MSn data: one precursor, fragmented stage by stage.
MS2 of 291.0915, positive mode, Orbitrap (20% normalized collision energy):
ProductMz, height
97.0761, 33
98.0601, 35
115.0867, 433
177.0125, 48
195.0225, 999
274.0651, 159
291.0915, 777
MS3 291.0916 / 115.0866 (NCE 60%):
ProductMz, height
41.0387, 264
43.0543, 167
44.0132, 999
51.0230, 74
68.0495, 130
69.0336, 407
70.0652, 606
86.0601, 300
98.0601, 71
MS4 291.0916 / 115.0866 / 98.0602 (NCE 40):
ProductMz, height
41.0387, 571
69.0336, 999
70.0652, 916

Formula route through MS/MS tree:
C13H15N4O2S+, minus C8H4N2OS gives C5H11N2O+, minus H3N gives C5H8NO+
adduct	[M+H]+
formula	C13H14N4O2S
smiles	NC(=O)C1CCN(C(=O)c2cc(-c3cccs3)[nH]n2)C1
name	1-[3-(thiophen-2-yl)-1H-pyrazole-5-carbonyl]pyrrolidine-3-carboxamide
